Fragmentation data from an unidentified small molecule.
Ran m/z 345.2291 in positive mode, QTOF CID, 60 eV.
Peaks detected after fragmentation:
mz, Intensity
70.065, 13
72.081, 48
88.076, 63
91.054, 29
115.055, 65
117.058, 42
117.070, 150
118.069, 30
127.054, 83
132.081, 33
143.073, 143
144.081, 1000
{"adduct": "[M+H]+", "neutral_mass": "344.2212", "precursor_ion": "C19H29N4O2+", "fragments": "144.081 C10H10N+, 143.073 C10H9N+, 132.081 C9H10N+, 127.054 C10H7+, 117.058 C8H7N+, 115.055 C9H7+, 88.076 C4H10NO+, 72.081 C4H10N+", "formula": "C19H28N4O2", "rdbe": "8", "groups": "tertiary amine, urea, benzene ring, indole, morpholine", "smiles": "CC(C)(CNC(=O)NCCc1c[nH]c2ccccc12)N1CCOCC1"}
